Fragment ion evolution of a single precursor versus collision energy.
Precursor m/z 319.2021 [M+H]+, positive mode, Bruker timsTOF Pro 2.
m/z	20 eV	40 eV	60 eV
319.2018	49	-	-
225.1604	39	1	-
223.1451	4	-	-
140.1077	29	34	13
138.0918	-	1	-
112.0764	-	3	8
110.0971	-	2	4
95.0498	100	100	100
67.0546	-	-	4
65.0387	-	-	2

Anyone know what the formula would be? C18H26N2O3. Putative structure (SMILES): Cc1ccc(CN(C(=O)CN2CCOC3CCCC32)C2CC2)o1. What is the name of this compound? N-cyclopropyl-N-[(5-methylfuran-2-yl)methyl]-2-{octahydrocyclopenta[b][1,4]oxazin-4-yl}acetamide.
